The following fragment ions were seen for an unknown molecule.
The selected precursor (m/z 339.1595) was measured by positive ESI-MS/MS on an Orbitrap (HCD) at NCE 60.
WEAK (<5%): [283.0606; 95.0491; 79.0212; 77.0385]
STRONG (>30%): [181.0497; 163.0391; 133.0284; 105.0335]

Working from [M+H]+: M = 339.1595 - 1.0073 = 338.1522 Da.
Mass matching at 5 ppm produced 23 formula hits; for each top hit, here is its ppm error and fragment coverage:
C21H22O4 +1.2 ppm, 98%
C19H24F2OS +1.9 ppm, 65%
C18H23FO5 -2.2 ppm, 98%
C15H23N4O3P +4.3 ppm, 79%
Fragment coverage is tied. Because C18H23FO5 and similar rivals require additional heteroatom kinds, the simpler C21H22O4 is chosen (+1.2 ppm; RDBE 11).
Fragment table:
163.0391 C9H7O3+, loss of C12H16O
133.0284 C8H5O2+, loss of C13H18O2
105.0335 C7H5O+, loss of C14H18O3; benzoyl
95.0491 C6H7O+, loss of C15H16O3
Natural-product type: Shikimates and Phenylpropanoids; Flavonoids; Chalcones
Genus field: Angelica
Identified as 4-Hydroxyderricin (C21H22O4); SMILES: COc1ccc(C(=O)C=Cc2ccc(O)cc2)c(O)c1CC=C(C)C
Heads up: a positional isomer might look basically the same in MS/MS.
